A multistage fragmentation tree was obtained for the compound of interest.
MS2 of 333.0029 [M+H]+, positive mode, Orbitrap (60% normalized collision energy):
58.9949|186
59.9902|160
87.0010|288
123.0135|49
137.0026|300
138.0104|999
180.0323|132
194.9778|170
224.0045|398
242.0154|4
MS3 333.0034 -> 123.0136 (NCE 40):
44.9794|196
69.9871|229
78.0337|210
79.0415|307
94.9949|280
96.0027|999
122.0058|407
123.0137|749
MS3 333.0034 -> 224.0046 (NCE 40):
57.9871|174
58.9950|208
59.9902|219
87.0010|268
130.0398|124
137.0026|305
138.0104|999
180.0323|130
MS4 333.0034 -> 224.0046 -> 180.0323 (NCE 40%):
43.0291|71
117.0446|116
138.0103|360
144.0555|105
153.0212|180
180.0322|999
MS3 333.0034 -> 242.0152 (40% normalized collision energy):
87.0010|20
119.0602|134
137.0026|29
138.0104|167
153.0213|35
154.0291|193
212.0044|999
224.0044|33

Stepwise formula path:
C14H10ClN4S2+ -(C8H5ClN3S)-> C6H5NS+
C14H10ClN4S2+ -(C5H3NS)-> C9H7ClN3S+ -(CS)-> C8H7ClN3+
{"formula": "C14H9ClN4S2", "smiles": "Clc1ccccc1-c1nnc2n1N=C(c1cccs1)CS2"}
